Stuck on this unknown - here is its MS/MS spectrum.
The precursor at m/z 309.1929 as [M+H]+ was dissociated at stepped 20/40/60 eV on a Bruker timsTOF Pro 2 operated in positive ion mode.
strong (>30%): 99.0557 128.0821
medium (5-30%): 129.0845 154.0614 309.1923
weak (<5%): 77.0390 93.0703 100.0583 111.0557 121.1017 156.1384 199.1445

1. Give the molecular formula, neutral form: C15H24N4O3
2. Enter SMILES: Cc1noc(CCNC(=O)NC2CC3(COC(C)(C)C3)C2)n1
